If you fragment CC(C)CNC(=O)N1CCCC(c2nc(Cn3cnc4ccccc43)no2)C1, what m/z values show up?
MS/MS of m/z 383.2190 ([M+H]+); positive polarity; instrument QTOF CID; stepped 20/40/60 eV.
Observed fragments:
"M/Z","rel. int.","Annotation"
"84.081","0.02","C5H10N+"
"104.050","0.04",""
"119.061","0.05","C7H7N2+"
"131.061","0.35","C8H7N2+"
"158.072","0.04","C9H8N3+"
"173.083","0.03","C9H9N4+"
"199.062","0.05","C10H7N4O+"
"227.093","0.02","C12H11N4O+"
"284.151","1.00","C15H18N5O+"
"383.219","0.40","C20H27N6O2+"
CCS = 189.9
